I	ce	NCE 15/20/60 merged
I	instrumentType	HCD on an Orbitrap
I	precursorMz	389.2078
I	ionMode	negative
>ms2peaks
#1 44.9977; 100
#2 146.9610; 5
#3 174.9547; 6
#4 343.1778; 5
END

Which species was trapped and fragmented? [M+HCOO]-. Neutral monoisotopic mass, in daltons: 344.2100. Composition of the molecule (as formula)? C20H28N2O3. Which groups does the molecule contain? amide; benzene ring; piperidine. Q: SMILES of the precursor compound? CCCC(=O)N1CCCC(COc2ccc(C(=O)NC3CC3)cc2)C1. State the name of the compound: 4-[(1-BUTANOYLPIPERIDIN-3-YL)METHOXY]-N-CYCLOPROPYLBENZAMIDE.
